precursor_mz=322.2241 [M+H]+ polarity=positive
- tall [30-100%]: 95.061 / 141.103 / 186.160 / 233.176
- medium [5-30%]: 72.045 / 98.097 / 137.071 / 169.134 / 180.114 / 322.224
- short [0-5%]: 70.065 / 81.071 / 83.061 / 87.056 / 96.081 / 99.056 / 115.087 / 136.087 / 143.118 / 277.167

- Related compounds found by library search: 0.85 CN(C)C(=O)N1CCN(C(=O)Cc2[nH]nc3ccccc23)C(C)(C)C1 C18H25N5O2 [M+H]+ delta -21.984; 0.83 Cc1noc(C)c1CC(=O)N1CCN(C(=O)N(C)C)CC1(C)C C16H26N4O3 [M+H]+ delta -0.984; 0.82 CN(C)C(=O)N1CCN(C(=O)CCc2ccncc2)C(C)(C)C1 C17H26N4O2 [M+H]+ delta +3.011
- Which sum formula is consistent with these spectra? C16H27N5O2
- Predicted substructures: amide, urea, piperazine, pyrazole
- What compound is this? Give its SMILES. CN(C)C(=O)N1CCN(C(=O)CCc2cnn(C)c2)C(C)(C)C1
- MS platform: Bruker timsTOF Pro 2
- Which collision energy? stepped 20/40/60 eV
- CCS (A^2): 170.3
